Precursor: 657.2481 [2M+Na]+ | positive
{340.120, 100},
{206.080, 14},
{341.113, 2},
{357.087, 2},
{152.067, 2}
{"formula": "C14H23NO5S", "fragments": "340.120 C14H23NNaO5S+; 206.080 C9H13NNaO3+", "smiles": "O=C(O)C1CCCN(C(=O)CCS(=O)(=O)C2CCCC2)C1", "instrument": "Bruker timsTOF Pro 2", "collision_energy": "20/40/60 eV combined", "ccs": "234.7"}
